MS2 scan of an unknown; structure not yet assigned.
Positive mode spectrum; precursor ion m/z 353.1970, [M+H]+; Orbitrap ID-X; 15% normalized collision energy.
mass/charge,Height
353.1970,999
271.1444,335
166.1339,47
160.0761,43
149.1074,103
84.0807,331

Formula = C20H24N4O2
Smiles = COc1ccc2[nH]cc(CC(=O)N3CCCCC3c3ccnn3C)c2c1
